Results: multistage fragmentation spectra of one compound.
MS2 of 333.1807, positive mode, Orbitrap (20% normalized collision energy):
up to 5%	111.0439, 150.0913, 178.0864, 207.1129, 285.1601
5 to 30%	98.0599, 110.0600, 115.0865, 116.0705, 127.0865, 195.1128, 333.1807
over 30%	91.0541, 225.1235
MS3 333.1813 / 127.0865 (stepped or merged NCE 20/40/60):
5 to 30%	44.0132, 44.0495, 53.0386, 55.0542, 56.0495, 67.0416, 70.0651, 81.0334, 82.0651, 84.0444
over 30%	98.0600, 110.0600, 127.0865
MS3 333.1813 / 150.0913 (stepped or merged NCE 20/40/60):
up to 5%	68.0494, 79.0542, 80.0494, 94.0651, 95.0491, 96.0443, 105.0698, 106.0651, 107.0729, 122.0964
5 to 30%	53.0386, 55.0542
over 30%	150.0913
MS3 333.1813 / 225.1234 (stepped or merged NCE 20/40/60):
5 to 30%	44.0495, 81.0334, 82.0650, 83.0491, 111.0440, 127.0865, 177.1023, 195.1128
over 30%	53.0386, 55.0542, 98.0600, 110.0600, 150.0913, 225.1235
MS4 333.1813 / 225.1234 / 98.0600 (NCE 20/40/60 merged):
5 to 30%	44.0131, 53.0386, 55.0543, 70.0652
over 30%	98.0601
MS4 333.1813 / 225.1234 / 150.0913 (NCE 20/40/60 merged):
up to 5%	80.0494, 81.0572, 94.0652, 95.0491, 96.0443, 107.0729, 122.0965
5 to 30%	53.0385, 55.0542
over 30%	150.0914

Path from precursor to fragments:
C18H25N2O4+, minus C12H14O3 gives C6H11N2O+
C18H25N2O4+, minus C9H13NO3 gives C9H12NO+
C18H25N2O4+, minus C7H8O gives C11H17N2O3+, minus C6H9NO2 gives C5H8NO+
C18H25N2O4+, minus C7H8O gives C11H17N2O3+, minus C2H5NO2 gives C9H12NO+
1. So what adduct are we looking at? [M+H]+
2. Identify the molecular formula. C18H24N2O4
3. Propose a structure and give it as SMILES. NC(=O)CC1CN(C(=O)C2(OCc3ccccc3)CCOCC2)C1
